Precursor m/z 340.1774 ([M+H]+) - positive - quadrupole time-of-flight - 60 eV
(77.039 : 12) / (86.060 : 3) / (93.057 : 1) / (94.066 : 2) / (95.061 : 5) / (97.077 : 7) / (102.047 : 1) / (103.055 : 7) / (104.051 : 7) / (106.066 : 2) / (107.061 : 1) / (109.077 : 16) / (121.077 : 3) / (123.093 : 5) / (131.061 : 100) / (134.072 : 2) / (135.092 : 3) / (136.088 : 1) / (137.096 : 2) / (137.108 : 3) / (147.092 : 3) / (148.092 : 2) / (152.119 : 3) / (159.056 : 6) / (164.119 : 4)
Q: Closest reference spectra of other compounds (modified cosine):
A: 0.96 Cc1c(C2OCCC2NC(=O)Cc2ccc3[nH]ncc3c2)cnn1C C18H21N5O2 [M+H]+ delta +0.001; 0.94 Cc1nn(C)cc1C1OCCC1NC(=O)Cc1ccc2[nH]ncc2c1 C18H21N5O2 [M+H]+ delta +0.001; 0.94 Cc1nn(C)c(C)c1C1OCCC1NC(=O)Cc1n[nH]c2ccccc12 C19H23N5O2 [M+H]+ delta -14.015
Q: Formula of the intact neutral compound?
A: C18H21N5O2
Q: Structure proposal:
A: Cc1c(C2OCCC2NC(=O)Cc2ccc3cn[nH]c3c2)cnn1C
